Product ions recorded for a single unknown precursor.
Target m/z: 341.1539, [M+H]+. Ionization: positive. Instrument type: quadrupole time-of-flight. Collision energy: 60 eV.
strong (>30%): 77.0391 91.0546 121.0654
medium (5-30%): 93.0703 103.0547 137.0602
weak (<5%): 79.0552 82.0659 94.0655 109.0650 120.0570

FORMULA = C16H24N2O4S
SMILES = C1(C(N)=O)CCN(S(=O)(=O)c2cc(C)c(OCC)cc2C)CC1
